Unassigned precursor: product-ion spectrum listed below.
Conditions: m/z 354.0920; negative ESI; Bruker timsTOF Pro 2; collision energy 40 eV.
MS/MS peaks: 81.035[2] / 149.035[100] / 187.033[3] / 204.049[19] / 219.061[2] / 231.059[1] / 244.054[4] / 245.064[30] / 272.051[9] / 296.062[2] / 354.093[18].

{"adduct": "[M-H]-", "formula": "C18H17N3O3S", "name": "N-{4-[4-(acetamidomethyl)phenyl]-1,3-thiazol-2-yl}-3-methylfuran-2-carboxamide", "smiles": "CC(=O)NCc1ccc(-c2csc(NC(=O)c3occc3C)n2)cc1"}
